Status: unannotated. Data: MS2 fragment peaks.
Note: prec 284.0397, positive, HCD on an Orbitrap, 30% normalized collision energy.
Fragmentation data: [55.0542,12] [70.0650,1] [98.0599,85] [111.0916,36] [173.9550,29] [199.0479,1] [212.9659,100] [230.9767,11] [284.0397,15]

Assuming [M+H]+, subtracting the adduct gives 284.0397 - 1.0073 = 283.0324 Da for the neutral.
Elemental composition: C11H14BrN3O, +1.4 ppm, RDBE 6.
Subformula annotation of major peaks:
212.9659 C7H6BrN2O+, loss of pyrrolidine (C4H9N)
111.0916 C6H11N2+, loss of C5H4BrNO
98.0599 C5H8NO+, loss of C6H7BrN2
55.0542 C4H7+, loss of C7H8BrN3O
Pieces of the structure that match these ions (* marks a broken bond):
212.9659 *C(=O)N(C)c1ccc(Br)cn1
98.0599 *C(=O)N1CCCC1
55.0542 *CCCC*
These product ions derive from CN(C(=O)N1CCCC1)c1ccc(Br)cn1, molecular formula C11H14BrN3O.
